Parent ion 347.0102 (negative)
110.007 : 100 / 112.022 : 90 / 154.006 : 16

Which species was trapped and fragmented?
[M-H]-
Give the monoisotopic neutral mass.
348.0169
Write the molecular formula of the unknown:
C13H14ClFN2O2S2
DBE:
7
Structure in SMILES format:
Cc1cnc(CCNS(=O)(=O)Cc2cc(Cl)ccc2F)s1
Which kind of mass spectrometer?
Bruker timsTOF Pro 2
CE:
60 eV
Collision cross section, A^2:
183.8
